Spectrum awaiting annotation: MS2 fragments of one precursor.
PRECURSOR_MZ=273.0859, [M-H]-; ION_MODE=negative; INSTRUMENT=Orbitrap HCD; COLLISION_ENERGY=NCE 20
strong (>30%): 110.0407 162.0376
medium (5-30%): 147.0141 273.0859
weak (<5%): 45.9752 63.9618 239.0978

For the [M-H]- case the neutral comes to 273.0859 + 1.0073 = 274.0932 Da.
Entry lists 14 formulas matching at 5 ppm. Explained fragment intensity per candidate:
C7H19FN4O2S2 -0.6 ppm, 32%
C12H13F3N2O2 +1.0 ppm, 64%
C15H15FN2S -3.0 ppm, 99%
C9H14F4N2O3 -3.2 ppm, 33%
C10H18N4OS2 +3.6 ppm, 34%
C15H15FN2S accounts for the largest share of fragment intensity and is selected (-3.0 ppm, RDBE 9).
Sub-formulas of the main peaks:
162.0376 C9H8NS-, loss of C6H6FN
147.0141 C8H5NS-, loss of C7H9FN
110.0407 C6H5FN-, loss of C9H9NS
Fragment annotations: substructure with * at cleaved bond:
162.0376 *C(=S)NC(C)c1ccccc1
147.0141 *C(=S)NC(*)c1ccccc1
110.0407 *Nc1ccc(F)cc1
The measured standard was N-(4-fluorophenyl)-N'-(1-phenylethyl)thiourea (C15H15FN2S), SMILES CC(NC(=S)Nc1ccc(F)cc1)c1ccccc1.
